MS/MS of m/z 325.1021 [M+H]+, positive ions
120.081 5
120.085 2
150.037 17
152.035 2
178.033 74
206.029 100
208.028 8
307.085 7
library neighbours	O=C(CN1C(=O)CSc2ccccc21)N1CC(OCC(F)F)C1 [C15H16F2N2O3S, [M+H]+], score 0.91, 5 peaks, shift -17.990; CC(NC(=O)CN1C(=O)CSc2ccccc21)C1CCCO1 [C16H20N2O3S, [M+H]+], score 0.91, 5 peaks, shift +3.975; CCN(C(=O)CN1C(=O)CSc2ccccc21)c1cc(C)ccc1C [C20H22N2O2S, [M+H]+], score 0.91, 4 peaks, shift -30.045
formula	C15H17FN2O3S
fragments	150.037 C8H8NS+, 120.081 C8H10N+
smiles	c12ccccc1N(CC(=O)N1CC(F)CC1CO)C(=O)CS2
instrument	Bruker timsTOF Pro 2
collision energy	20 eV
ccs	169.1
